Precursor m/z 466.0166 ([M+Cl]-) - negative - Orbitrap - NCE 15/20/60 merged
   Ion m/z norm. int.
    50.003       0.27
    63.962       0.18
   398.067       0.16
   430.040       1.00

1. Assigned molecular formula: C17H19Cl2N3O4S
2. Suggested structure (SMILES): C1CC(CO)CCC1NS(=O)(=O)c1ccc(-n2ncc(Cl)c(Cl)c2=O)cc1
